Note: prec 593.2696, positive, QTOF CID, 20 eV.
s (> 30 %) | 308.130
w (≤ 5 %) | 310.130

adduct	[2M+Na]+
neutral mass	285.1399
formula	C14H23NO3S
precursor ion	C28H46N2NaO6S2+
fragments	308.130 C14H23NNaO3S+
rdbe	4
